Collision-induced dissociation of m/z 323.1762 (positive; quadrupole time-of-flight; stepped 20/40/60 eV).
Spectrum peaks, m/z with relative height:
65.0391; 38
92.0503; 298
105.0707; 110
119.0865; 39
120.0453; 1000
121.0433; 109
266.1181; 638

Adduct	[M+H]+
Neutral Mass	322.1681
Fragments	266.1181 C17H16NO2+, 120.0453 C7H6NO+, 92.0503 C6H6N+
Formula	C20H22N2O2
Groups	amide, benzene ring
Smiles	Cc1ccc(CCC(=O)Nc2ccc(C(=O)NC3CC3)cc2)cc1
